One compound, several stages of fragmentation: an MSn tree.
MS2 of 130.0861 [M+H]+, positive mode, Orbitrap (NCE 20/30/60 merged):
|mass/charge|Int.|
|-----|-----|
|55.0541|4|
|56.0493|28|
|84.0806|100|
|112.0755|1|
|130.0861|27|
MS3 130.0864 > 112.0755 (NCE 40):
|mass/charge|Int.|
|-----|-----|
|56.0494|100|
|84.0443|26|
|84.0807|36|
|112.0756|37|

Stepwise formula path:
C6H12NO2+ -(H2O)-> C6H10NO+
FORMULA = C6H11NO2
SMILES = N1CCCCC1C(=O)O
NAME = L-pipecolate
